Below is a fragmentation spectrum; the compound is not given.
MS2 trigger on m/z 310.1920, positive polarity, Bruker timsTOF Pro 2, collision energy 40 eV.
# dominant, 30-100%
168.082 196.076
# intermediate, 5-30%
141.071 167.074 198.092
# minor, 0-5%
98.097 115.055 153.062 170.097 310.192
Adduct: [M+H]+
Formula: C19H23N3O
Smiles: c1(-c2ccc(C(=O)N3CCC(CN)CC3)c(C)n2)ccccc1
